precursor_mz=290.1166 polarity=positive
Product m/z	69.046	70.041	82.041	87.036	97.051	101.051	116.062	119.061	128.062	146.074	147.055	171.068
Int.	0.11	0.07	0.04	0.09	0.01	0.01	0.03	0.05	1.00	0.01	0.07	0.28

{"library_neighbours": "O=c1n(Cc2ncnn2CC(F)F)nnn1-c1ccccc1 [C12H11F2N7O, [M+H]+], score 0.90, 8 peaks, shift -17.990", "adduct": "[M+H]+", "formula": "C12H12FN7O", "precursor_ion": "C12H13FN7O+", "fragments": "128.062 C5H7FN3+, 116.062 C4H7FN3+, 70.041 C2H4N3+", "smiles": "O=c1n(Cc2ncnn2CCF)nnn1-c1ccccc1", "instrument": "Bruker timsTOF Pro 2", "collision_energy": "40 eV", "ccs": "164.6"}
